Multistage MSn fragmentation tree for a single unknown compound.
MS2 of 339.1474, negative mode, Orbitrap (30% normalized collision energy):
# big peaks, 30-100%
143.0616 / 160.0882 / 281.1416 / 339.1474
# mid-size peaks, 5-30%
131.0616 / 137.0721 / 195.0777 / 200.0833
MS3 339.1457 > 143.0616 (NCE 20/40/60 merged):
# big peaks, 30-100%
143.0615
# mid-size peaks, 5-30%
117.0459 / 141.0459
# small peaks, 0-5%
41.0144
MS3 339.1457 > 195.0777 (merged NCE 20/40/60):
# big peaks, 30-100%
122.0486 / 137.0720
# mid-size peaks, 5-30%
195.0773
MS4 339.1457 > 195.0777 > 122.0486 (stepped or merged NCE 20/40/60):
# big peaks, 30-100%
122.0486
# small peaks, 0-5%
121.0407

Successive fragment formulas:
C18H19N4O3- -(C9H12N2O3)-> C9H7N2-
C18H19N4O3- -(C9H8N2)-> C9H11N2O3-
Note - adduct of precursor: [M-H]-. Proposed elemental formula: C18H20N4O3. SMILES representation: COc1cn(CC(=O)NCCc2nc3ccccc3[nH]2)c(C)cc1=O. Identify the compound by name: EiM08-43218.
